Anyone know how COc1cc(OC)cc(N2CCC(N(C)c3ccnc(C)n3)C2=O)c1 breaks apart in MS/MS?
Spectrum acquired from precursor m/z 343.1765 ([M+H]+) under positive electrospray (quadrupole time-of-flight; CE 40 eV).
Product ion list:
mz,intensity
83.061,10
109.077,7
122.073,7
124.088,54
148.088,19
149.094,10
150.103,29
162.104,9
166.087,33
176.081,45
177.089,50
190.098,10
192.102,13
204.066,11
206.082,7
207.089,9
220.097,12
285.136,13
313.132,7
343.177,100
